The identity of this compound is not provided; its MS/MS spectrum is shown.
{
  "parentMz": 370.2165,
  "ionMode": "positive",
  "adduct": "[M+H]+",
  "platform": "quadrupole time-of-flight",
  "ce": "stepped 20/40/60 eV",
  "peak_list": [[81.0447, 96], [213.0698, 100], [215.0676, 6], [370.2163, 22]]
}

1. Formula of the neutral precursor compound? C18H31N3O3S
2. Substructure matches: secondary amine; pyrazole
3. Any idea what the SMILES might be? CC(C)(C)C1OCCC1CNCc1cnn(C2(C)CCS(=O)(=O)C2)c1
